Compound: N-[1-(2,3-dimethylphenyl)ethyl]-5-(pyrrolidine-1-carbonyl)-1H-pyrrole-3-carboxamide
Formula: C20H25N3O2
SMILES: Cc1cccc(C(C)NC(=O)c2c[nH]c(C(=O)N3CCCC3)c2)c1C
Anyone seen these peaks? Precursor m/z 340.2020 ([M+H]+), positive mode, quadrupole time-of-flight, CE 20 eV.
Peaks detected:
- s over 30%: 133.102 [C10H13+] / 208.109 [C10H14N3O2+]
- m 5 to 30%: 165.103 [C9H13N2O+] / 191.083 [C10H11N2O2+] / 340.203 [C20H26N3O2+]
- w up to 5%: 98.061 [C5H8NO+]
CCS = 192.2
